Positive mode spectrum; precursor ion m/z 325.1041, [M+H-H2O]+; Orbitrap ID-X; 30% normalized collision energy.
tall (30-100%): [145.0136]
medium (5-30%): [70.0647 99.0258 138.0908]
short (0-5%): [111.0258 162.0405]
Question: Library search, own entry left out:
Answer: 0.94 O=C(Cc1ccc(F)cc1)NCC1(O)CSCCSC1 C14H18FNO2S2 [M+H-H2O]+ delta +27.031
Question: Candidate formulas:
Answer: C15H22N2O3S2 (+0.6 ppm), C15H19F5OS (-0.8 ppm), C8H11F5N10 (-4.2 ppm), C14H18F4O5 (-4.8 ppm); 44 CHNOPSFCl formulas within 5 ppm
Question: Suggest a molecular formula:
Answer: C15H22N2O3S2
Question: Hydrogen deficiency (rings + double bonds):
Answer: 6
Question: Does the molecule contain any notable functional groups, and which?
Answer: alcohol, urea, thioether, benzene ring
Question: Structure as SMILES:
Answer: CCOc1ccccc1NC(=O)NCC1(O)CSCCSC1
